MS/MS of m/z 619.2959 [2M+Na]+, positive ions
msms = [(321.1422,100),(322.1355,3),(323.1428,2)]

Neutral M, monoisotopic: 298.1529
Determine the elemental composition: C14H22N2O5
Instrument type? Bruker timsTOF Pro 2
CE: 40 eV
CCS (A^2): 223.6
